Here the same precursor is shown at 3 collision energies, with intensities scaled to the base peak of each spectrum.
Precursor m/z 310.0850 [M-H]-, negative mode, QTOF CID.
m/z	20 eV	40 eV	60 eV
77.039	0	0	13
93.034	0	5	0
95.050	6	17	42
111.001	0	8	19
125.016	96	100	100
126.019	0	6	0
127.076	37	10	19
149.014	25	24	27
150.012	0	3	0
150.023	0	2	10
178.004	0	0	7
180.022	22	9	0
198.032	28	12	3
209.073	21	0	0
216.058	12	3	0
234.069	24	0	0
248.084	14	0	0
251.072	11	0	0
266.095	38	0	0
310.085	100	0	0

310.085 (C15H17ClNO4-) dominates at low energy and 125.016 (C7H6Cl-) at high energy.
{"fragments": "266.095 C14H17ClNO2-, 251.072 C13H14ClNO2-, 248.084 C14H15ClNO-, 234.069 C13H13ClNO-, 216.058 C13H11ClN-, 198.032 C9H9ClNO2-, 180.022 C9H7ClNO-, 127.076 C7H11O2-", "formula": "C15H18ClNO4", "smiles": "c1cc(Cl)ccc1CN(CC(=O)O)C(=O)C1CC(OC)C1"}
